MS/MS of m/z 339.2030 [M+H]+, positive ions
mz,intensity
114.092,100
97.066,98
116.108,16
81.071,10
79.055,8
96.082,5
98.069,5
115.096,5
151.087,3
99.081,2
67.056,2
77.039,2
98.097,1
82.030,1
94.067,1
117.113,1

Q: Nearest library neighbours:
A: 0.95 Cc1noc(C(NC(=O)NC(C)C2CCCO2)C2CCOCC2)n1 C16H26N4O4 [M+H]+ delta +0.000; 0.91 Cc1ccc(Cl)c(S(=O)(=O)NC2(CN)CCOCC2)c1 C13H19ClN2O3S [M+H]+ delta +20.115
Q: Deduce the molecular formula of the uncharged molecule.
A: C16H26N4O4
Q: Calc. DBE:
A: 6
Q: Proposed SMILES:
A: Cc1noc(C(NC(=O)NCC2CCCCO2)C2CCOCC2)n1
Q: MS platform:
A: Bruker timsTOF Pro 2
Q: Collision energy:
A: 40 eV
Q: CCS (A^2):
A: 182.7
